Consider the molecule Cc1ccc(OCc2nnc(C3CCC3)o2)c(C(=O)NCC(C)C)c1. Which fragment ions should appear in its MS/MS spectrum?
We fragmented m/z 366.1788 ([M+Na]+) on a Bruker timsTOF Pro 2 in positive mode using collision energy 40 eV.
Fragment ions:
173.0449;0.11
186.0539;0.10
212.1052;0.11
214.0852;0.12
228.1022;0.03
229.1079;1.00
265.0578;0.06
293.0924;0.20
